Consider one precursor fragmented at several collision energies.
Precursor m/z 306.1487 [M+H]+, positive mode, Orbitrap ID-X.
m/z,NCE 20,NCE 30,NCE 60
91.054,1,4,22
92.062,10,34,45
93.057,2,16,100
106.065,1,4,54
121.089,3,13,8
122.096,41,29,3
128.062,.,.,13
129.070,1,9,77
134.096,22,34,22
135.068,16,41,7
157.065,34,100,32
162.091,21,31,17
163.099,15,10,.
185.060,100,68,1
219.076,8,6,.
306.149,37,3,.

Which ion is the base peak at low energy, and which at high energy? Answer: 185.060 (C12H9O2+) and 93.057 (C6H7N+), respectively.
1. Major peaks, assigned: 185.060 C12H9O2+, 163.099 C10H13NO+, 162.091 C10H12NO+, 157.065 C11H9O+, 135.068 C8H9NO+, 134.096 C9H12N+, 129.070 C10H9+, 128.062 C10H8+
2. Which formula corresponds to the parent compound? C20H19NO2
3. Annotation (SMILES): c12ccccc1cccc2OCC(=O)N(CC)c1ccccc1
